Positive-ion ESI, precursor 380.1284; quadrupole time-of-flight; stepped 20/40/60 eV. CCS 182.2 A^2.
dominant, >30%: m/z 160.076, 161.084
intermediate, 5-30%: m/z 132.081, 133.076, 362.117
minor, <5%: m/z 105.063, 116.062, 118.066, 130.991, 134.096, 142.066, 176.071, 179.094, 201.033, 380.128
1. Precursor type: [M+H]+
2. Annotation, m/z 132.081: C9H10N+
3. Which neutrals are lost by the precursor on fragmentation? H2O (water) to 362.117
4. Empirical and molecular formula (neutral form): C17H21N3O5S
5. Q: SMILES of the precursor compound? CN(c1cccc(CCC(=O)O)c1)S(=O)(=O)c1cnn(C2CCOC2)c1
